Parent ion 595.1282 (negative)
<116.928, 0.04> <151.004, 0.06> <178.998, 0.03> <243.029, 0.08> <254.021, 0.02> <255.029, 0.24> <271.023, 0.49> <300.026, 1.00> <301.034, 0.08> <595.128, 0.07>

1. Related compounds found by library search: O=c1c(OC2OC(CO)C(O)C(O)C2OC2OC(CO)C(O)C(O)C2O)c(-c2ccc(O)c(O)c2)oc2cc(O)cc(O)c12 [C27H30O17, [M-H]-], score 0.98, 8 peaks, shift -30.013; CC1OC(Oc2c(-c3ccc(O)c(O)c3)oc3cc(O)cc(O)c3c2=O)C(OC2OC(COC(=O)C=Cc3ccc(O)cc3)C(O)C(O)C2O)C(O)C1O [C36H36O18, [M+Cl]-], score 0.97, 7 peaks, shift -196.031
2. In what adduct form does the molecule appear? [M-H]-
3. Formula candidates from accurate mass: C27H30Cl2F4O6 (-0.1 ppm), C16H31ClFN8O9PS (+1.7 ppm), C21H27F3N6O7S2 (+3.4 ppm), C26H28O16 (-3.8 ppm), C29H31Cl2FO8 (-4.2 ppm); 485 CHNOPSFCl formulas within 5 ppm
4. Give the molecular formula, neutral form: C26H28O16
5. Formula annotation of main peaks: 301.034 C15H9O7-, 300.026 C15H8O7-, 271.023 C14H7O6-, 255.029 C14H7O5-, 151.004 C7H3O4-
6. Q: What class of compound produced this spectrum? Flavonoid glycosides
7. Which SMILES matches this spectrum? O=c1c(OC2OC(CO)C(O)C(O)C2OC2OCC(O)(CO)C2O)c(-c2ccc(O)c(O)c2)oc2cc(O)cc(O)c12
8. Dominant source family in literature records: Asteraceae
9. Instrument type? Orbitrap ID-X
10. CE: NCE 20/45/60 merged
